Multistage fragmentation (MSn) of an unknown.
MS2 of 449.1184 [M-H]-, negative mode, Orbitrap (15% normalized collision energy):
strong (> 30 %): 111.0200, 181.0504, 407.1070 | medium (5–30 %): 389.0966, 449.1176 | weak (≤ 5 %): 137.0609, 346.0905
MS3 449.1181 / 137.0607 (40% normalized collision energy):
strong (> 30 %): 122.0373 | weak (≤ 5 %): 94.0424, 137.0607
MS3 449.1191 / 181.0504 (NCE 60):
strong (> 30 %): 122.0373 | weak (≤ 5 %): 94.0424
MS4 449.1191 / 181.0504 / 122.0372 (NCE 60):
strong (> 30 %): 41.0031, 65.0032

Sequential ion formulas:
C20H21N2O10-, minus C12H12N2O8 gives C8H9O2-
C20H21N2O10-, minus C11H12N2O6 gives C9H9O4-, minus C2H3O2 gives C7H6O2-
FORMULA	C20H22N2O10
CLASS	Nucleosides, nucleotides, and analogues / Pyrimidine nucleosides
NP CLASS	Carbohydrates > Nucleosides > Pyrimidine nucleos(t)ides
SMILES	COc1cc(O)cc(C)c1C(=O)OC1C(CO)OC(n2ccc(=O)[nH]c2=O)C1OC(C)=O
NAME	kipukasin B
